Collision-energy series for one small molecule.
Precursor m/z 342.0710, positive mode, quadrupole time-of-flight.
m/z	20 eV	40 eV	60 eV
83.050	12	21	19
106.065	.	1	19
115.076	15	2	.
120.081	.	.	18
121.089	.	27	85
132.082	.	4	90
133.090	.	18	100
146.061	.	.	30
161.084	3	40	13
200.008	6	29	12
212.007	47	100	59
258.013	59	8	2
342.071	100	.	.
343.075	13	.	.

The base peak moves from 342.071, C15H21BrNO3+, at the lowest energy to 133.090, C9H11N+, at the highest.
{"adduct": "[M+H]+", "fragments": "258.013 C10H13BrNO2+; 212.007 C9H11BrN+; 200.008 C8H11BrN+; 161.084 C10H11NO+; 146.061 C9H8NO+; 133.090 C9H11N+; 132.082 C9H10N+; 121.089 C8H11N+", "formula": "C15H20BrNO3", "smiles": "Cc1cc(NC(=O)COCC2CCOC2)cc(C)c1Br"}
